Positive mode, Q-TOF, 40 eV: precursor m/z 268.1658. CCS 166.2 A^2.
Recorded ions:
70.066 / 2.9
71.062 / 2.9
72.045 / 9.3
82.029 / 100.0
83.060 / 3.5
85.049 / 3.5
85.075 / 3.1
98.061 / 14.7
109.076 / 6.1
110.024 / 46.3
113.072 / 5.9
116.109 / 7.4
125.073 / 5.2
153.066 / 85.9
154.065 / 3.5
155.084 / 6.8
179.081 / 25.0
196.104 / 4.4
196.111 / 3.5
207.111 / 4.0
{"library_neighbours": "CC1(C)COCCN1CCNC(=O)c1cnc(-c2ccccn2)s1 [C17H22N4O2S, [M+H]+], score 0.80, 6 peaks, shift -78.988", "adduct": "[M+H]+", "formula": "C13H21N3O3", "precursor_ion": "C13H22N3O3+", "fragments": "153.066 C7H9N2O2+, 110.024 C5H4NO2+, 82.029 C4H4NO+", "smiles": "CCC(CO)N1CCN(C(=O)c2cc(C)no2)CC1"}
